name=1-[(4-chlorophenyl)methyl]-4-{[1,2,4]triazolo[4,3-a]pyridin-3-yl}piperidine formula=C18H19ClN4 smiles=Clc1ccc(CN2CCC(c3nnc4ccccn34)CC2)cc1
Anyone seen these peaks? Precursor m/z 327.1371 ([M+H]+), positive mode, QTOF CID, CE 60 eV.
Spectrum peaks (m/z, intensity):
82.065	22 <C5H8N+>
89.039	202 <C7H5+>
99.000	85
120.056	31 <C6H6N3+>
125.016	999 <C7H6Cl+>
